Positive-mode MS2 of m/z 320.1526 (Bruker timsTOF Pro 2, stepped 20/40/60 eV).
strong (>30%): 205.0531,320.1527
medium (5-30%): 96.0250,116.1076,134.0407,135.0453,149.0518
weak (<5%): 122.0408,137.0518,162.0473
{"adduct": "[M+H]+", "formula": "C15H18FN5O2", "smiles": "CC(C)OC1CN(C(=O)Nc2ccn(-c3ncccc3F)n2)C1"}
